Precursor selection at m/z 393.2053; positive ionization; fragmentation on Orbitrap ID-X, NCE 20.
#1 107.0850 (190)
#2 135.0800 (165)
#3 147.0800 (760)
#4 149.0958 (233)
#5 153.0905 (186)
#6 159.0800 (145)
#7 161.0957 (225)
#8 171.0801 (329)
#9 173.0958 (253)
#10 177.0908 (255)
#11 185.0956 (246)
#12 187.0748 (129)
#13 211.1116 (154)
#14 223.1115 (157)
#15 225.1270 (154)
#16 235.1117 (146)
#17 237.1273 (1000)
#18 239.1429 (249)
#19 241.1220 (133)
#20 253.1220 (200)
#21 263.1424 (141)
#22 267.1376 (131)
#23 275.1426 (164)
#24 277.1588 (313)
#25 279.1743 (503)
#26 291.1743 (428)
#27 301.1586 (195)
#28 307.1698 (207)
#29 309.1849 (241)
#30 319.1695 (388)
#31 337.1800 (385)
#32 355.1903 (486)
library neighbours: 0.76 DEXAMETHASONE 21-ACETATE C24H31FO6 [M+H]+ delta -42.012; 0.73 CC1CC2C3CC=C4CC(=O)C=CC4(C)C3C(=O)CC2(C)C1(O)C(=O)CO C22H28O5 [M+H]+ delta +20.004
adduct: [M+H]+
neutral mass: 392.1999
candidate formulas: C16H27F3N6S (+2.6 ppm), C12H27F3N6O5 (-3.8 ppm), C22H29FO5 (-4.8 ppm); 44 CHNOPSFCl formulas within 5 ppm
formula: C22H29FO5
class: Steroids and steroid derivatives / Hydroxysteroids
smiles: CC1CC2C3CCC4=CC(=O)C=CC4(C)C3(F)C(O)CC2(C)C1(O)C(=O)CO
